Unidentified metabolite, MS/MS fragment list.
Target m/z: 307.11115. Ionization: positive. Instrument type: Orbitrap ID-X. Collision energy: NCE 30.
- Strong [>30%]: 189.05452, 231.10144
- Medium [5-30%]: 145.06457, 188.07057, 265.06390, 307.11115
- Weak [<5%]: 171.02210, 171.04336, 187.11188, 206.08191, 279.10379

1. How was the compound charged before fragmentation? [M+H]+
2. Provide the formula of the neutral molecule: C15H18N2O3S
3. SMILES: CC(C)OC(=O)C1C2NC(=S)NC1(C)Oc1ccccc12
